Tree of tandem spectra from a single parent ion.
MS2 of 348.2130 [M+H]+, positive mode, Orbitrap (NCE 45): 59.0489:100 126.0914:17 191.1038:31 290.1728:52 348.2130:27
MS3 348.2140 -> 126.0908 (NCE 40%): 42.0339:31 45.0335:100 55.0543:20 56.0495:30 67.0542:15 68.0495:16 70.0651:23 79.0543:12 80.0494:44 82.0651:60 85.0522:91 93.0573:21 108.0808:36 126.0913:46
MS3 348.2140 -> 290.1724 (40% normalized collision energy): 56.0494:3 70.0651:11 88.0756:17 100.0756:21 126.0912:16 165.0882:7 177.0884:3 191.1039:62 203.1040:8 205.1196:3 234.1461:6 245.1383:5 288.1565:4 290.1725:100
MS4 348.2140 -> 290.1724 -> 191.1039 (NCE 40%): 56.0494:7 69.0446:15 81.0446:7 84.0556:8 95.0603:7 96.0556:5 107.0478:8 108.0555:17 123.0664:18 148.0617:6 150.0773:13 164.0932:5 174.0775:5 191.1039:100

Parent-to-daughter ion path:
C16H26N7O2+ -(C9H14N6O)-> C7H12NO+
C16H26N7O2+ -(C3H6O)-> C13H20N7O+ -(C5H9NO)-> C8H11N6+
FORMULA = C16H25N7O2
SMILES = n1nc(N2CCN3CCOCC3C2)n(CCOC)c1-c1ccnn1C
